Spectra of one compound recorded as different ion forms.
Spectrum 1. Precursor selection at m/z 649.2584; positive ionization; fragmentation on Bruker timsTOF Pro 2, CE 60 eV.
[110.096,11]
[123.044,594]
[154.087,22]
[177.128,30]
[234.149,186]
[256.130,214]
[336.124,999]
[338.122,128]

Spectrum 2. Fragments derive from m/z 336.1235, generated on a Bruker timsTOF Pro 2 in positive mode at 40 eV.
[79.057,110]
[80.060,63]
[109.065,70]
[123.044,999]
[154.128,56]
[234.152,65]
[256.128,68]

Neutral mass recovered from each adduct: 313.1346 from 649.2584 as [2M+Na]+; 313.1343 from 336.1235 as [M+Na]+.
Formula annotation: C15H23NO4S. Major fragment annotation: from the [2M+Na]+ precursor, 336.124 C15H23NNaO4S+; 256.130 C14H19NNaO2+; 234.149 C14H20NO2+; 123.044 C7H7O2+. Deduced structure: Cc1cc(C)c(C(=O)N(C)C2CCCCC2S(C)(=O)=O)o1. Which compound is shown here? N-(2-methanesulfonylcyclohexyl)-N,3,5-trimethylfuran-2-carboxamide.
